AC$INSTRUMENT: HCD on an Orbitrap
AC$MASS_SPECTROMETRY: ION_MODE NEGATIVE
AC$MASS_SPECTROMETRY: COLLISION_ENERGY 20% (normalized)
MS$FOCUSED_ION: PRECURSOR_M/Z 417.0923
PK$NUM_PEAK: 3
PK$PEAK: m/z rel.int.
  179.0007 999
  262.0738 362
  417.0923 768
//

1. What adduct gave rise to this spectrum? [M-H]-
2. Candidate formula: C20H17ClF2N4O2
3. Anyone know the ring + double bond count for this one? 13
4. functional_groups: urea; benzene ring; piperidine; pyrimidine; aryl fluoride; aryl chloride
5. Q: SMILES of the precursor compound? O=C(Nc1ccc(F)cc1F)N1CCC(n2cnc3cc(Cl)ccc3c2=O)CC1
6. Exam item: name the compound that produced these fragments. 4-(7-CHLORO-4-OXO-3,4-DIHYDROQUINAZOLIN-3-YL)-N-(2,4-DIFLUOROPHENYL)PIPERIDINE-1-CARBOXAMIDE
